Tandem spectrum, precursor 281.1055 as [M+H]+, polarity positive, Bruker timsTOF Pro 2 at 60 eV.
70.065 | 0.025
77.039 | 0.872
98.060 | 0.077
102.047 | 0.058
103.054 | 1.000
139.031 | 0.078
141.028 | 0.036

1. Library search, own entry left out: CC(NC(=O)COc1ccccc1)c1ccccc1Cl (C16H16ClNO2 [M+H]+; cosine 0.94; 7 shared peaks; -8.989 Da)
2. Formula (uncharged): C14H17ClN2O2
3. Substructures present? amide, lactam, benzene ring, aryl chloride
4. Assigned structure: CC(NC(=O)C1CCCC(=O)N1)c1ccccc1Cl
